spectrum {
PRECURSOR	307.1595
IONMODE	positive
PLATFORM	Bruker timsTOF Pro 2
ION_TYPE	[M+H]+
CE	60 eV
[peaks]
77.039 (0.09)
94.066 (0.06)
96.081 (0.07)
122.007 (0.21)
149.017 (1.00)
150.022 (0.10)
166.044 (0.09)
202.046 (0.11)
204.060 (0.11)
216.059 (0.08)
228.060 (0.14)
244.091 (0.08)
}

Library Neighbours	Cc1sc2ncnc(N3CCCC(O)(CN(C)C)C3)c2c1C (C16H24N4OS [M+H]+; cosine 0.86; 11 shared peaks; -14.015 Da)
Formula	C15H22N4OS
Name	3-[(dimethylamino)methyl]-1-{6-methylthieno[2,3-d]pyrimidin-4-yl}piperidin-3-ol
Smiles	Cc1cc2c(N3CCCC(O)(CN(C)C)C3)ncnc2s1
